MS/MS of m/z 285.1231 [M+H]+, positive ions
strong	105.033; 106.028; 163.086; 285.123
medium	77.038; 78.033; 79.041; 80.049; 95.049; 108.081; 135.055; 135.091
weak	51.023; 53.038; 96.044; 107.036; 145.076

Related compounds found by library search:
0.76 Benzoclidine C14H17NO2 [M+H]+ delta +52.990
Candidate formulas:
C16H16N2O3 (-0.9 ppm), C13H20ClF3O (+1.2 ppm), C7H18FN6O3P (-1.3 ppm), C12H20F3O2P (+1.8 ppm), C10H17N6O2P (+2.7 ppm); 17 CHNOPSFCl formulas within 5 ppm
From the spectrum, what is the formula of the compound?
C16H16N2O3
Annotated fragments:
163.086 C9H11N2O+, 106.028 C6H4NO+, 105.033 C7H5O+
Translate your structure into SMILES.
O=C(NCCCOC(=O)c1ccccc1)c1ccncc1
Instrument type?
Orbitrap ID-X
Collision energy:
NCE 20/30/60 merged
